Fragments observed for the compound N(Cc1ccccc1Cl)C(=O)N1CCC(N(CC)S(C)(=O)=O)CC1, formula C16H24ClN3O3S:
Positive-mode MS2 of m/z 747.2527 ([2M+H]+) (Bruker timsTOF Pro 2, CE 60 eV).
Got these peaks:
#1 (251.0940, 24) C13H16ClN2O+
#2 (207.1139, 17)
#3 (205.0614, 7)
#4 (124.0428, 7) C3H10NO2S+
#5 (84.0811, 100) C5H10N+
Collision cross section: 254.9
